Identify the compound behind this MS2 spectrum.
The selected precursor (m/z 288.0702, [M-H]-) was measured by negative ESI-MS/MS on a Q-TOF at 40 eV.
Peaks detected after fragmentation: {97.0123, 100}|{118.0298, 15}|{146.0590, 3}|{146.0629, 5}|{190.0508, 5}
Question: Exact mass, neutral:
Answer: 289.0773
Question: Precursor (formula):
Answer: C15H14NO3S-
Question: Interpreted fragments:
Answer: 190.0508 C10H8NO3-; 118.0298 C7H4NO-; 97.0123 C5H5S-
Question: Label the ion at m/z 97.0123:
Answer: C5H5S-
Question: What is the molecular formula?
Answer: C15H15NO3S
Question: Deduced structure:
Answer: Cc1ccc(C(=O)Nc2ccc(CCC(=O)O)cc2)s1
